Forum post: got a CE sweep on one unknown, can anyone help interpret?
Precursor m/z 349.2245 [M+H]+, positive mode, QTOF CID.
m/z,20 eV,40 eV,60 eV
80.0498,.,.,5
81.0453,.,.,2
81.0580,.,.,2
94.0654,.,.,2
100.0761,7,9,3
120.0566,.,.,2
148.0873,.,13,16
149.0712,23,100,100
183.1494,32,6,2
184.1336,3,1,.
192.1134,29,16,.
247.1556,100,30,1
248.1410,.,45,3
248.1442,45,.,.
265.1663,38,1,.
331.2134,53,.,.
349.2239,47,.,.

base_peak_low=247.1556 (C13H19N4O+); base_peak_high=149.0712 (C8H9N2O+)
FORMULA	C18H28N4O3
SMILES	CCCCC(=O)NCC1COCCN1C(=O)c1cc(C2CC2)n(C)n1
